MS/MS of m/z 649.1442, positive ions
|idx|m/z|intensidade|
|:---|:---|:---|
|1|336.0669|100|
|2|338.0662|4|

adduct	[2M+Na]+
formula	C17H15NO3S
fragments	336.0669 C17H15NNaO3S+
instrument	Bruker timsTOF Pro 2
collision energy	40 eV
ccs	238.9
